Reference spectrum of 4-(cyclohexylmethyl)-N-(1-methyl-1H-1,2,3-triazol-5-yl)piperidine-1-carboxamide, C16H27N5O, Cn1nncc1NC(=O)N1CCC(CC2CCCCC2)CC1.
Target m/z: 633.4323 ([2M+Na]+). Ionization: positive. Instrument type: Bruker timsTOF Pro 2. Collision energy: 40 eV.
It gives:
147.0270	13	C4H4N4NaO+
274.1924	4
300.2037	12
328.2099	100	C16H27N5NaO+
